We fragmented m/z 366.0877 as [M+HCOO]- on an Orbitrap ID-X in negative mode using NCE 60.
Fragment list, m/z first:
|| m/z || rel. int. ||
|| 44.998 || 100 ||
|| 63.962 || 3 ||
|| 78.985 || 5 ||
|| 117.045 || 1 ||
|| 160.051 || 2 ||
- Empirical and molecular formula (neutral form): C13H15N5O3S
- Lost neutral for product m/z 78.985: C13H13N5O3
